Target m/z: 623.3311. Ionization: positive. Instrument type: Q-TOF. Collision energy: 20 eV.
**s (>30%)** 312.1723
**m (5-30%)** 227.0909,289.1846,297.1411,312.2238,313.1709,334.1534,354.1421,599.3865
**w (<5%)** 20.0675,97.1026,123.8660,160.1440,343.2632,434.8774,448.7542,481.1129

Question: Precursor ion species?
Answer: [2M+H]+
Question: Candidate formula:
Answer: C18H21N3O2
Question: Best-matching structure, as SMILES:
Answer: COc1cccc(Nc2ccccc2C(=O)N2CCC(N)C2)c1
